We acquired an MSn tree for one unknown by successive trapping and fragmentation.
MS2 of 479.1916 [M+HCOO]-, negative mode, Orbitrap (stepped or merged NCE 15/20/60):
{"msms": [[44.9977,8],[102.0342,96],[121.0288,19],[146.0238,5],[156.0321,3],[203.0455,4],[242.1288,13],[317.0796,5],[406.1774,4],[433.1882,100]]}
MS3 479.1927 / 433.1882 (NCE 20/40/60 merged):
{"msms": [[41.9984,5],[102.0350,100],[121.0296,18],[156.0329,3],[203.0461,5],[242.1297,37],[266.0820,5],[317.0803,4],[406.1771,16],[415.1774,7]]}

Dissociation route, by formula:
C25H27N4O6-, minus CH2O2 gives C24H25N4O4-
State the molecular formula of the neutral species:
C24H26N4O4
SMILES:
c1cc(C(=O)NCc2nn(CCN3CCCC3)c(=O)c3ccccc23)ccc1C(=O)OC
